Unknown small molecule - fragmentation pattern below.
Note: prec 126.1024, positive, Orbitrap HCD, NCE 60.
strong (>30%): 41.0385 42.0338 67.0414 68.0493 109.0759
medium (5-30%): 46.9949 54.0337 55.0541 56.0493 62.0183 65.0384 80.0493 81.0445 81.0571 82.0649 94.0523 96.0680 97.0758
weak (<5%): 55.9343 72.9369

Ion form [M+H]+; neutral M computed as 126.1024 - 1.0073 = 125.0951.
If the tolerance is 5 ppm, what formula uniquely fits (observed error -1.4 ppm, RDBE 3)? C6H11N3
Assign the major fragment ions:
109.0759 C6H9N2+, loss of ammonia (H3N)
97.0758 C5H9N2+, loss of CH3N
96.0680 C5H8N2+, loss of CH4N
94.0523 C5H6N2+, loss of CH6N
81.0445 C4H5N2+, loss of C2H7N
80.0493 C5H6N+, loss of CH6N2
42.0338 C2H4N+, loss of C4H8N2
Substructure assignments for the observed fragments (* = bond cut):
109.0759 *CCc1cn(C)cn1
97.0758 *Cc1cn(C)cn1
96.0680 *Cc1cn(C)cn1
94.0523 *Cc1cn(C)cn1
The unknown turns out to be 1-Methylhistamine; its formula is C6H11N3 and its SMILES is Cn1cnc(CCN)c1.
Compound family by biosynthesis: Alkaloids / Histidine alkaloids / Imidazole alkaloids
